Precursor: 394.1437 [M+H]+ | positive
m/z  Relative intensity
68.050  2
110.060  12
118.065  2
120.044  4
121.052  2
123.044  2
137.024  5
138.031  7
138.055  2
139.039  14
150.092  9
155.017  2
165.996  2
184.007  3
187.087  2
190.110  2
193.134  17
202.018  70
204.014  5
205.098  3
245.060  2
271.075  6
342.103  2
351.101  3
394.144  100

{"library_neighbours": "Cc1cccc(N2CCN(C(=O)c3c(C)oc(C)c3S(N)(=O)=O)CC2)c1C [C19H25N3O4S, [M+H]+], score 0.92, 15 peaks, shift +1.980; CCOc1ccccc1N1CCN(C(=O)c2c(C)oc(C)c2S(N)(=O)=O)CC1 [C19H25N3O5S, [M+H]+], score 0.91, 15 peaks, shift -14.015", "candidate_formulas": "C18H23N3O5S (+1.5 ppm), C11H17F6N7O2 (+4.1 ppm), C11H26ClFN5O5P (+5.1 ppm); 129 CHNOPSFCl formulas within 10 ppm", "formula": "C18H23N3O5S", "smiles": "COc1ccccc1N1CCN(C(=O)c2c(C)oc(C)c2S(N)(=O)=O)CC1", "name": "4-[4-(2-methoxyphenyl)piperazine-1-carbonyl]-2,5-dimethylfuran-3-sulfonamide", "instrument": "Bruker timsTOF Pro 2", "collision_energy": "stepped 20/40/60 eV", "ccs": "191.3"}
